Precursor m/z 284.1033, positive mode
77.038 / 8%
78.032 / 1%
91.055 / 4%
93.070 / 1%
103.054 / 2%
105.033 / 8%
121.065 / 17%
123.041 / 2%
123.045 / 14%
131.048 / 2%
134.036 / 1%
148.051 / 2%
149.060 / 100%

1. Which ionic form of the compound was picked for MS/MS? [M+H]+
2. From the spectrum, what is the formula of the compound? C15H13N3O3
3. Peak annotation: 149.060 C9H9O2+; 123.045 C7H7O2+; 121.065 C8H9O+; 105.033 C7H5O+; 91.055 C7H7+; 77.038 C6H5+
4. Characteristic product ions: 91.055 = benzyl/tropylium, 77.038 = phenyl
5. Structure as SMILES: c1(=O)n(Cc2ccc3c(c2)OCCO3)nc2ccccn12
6. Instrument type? Bruker timsTOF Pro 2
7. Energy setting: 40 eV
8. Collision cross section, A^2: 163.4
